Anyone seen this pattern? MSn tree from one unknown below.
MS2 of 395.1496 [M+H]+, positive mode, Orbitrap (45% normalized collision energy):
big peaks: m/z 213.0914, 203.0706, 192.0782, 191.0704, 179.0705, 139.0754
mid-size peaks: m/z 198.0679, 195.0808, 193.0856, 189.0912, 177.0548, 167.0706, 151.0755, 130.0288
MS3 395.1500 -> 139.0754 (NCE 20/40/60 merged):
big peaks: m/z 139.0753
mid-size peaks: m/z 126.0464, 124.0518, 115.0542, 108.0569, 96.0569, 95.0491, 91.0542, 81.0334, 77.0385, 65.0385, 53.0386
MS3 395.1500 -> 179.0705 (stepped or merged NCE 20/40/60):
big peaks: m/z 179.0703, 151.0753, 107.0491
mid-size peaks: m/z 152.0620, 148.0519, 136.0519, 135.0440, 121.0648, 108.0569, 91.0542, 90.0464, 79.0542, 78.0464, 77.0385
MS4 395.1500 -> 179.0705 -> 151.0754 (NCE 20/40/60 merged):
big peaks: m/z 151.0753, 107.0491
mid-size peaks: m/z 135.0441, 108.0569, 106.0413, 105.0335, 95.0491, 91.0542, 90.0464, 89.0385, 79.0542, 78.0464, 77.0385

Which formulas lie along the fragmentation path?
C23H23O6+ -(C15H12O4)-> C8H11O2+
C23H23O6+ -(C13H12O3)-> C10H11O3+ -(CO)-> C9H11O2+
- Neutral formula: C23H22O6
- In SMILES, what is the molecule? COc1cc2c(cc1OC)C1C(=O)c3ccc4c(c3OC1CO2)C=CC(C)(C)O4
- Exam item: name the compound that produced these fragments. Deguelin
- Dominant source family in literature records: Fabaceae
